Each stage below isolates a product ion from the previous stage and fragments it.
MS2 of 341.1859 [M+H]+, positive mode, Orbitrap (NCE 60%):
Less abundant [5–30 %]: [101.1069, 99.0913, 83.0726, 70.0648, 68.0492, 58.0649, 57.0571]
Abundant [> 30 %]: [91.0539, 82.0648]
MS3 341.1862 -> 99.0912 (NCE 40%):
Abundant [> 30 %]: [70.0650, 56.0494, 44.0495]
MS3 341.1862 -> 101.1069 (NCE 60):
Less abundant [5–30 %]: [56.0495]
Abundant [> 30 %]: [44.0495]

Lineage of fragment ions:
C20H25N2O3+ -(C15H14O3)-> C5H11N2+
C20H25N2O3+ -(C15H12O3)-> C5H13N2+
Provide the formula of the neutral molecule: C20H24N2O3
Canonical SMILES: O=C(COc1ccc(OCc2ccccc2)cc1)N1CCCNCC1
